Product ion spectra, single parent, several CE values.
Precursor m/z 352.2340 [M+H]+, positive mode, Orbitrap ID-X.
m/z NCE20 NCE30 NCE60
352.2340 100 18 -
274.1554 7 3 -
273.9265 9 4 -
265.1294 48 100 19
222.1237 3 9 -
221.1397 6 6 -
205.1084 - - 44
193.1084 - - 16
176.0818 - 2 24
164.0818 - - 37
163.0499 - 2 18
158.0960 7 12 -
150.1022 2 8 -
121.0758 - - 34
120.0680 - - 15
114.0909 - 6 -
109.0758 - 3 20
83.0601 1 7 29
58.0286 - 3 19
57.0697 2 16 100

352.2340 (C17H30N5O3+) dominates at low energy and 57.0697 (C4H9+) at high energy.
- Formula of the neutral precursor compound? C17H29N5O3
- Connectivity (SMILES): c1(C2CN(C(=O)N(C)CC(C)C)CC2NC(=O)COC)nccn1C
